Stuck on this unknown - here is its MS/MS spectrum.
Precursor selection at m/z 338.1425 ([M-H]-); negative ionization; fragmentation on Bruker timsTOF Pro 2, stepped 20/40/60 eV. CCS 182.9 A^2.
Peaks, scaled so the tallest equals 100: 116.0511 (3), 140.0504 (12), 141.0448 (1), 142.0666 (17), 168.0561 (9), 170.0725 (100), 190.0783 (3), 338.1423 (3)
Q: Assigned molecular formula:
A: C18H18FN5O
Q: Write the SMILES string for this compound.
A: c1(C)cccnc1CNC(=O)Nc1ccnn1Cc1ccccc1F
